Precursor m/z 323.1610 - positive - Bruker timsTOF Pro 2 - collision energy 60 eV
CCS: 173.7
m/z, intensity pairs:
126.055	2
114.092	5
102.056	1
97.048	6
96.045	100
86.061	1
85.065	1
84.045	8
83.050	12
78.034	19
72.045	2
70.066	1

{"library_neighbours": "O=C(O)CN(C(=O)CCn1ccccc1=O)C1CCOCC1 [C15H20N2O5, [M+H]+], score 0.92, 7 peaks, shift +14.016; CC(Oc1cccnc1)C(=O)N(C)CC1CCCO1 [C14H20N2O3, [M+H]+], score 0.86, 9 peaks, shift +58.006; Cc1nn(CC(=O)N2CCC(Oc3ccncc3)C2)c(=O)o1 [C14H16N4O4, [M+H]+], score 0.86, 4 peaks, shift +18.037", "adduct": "[M+H]+", "formula": "C16H22N2O5", "precursor_ion": "C16H23N2O5+", "fragments": "114.092 C6H12NO+, 96.045 C5H6NO+, 84.045 C4H6NO+, 83.050 C5H7O+, 78.034 C5H4N+", "rdbe": "7", "smiles": "O=C(O)CCN(C(=O)CCn1ccccc1=O)C1CCOCC1"}
